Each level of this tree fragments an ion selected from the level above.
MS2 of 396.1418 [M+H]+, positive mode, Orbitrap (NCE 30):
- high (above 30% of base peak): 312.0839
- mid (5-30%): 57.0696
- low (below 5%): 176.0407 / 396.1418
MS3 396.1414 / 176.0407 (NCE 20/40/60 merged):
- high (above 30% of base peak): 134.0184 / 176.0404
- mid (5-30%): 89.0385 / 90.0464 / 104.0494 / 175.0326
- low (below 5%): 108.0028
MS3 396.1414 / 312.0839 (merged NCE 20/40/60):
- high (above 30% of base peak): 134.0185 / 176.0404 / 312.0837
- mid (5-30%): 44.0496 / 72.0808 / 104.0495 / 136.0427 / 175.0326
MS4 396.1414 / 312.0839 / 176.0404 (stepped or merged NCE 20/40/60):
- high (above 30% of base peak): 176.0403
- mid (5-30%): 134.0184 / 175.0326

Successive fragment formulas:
C18H26N3O3S2+, minus C9H18NO3S gives C9H8N2S+
C18H26N3O3S2+, minus C5H8O gives C13H18N3O2S2+, minus C4H10NO2S gives C9H8N2S+
Top-ranked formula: C18H25N3O3S2. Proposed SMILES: CCC(C)C(=O)Nc1nc(-c2ccc(S(=O)(=O)N(CC)CC)cc2)cs1. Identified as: FASN-IN-1.
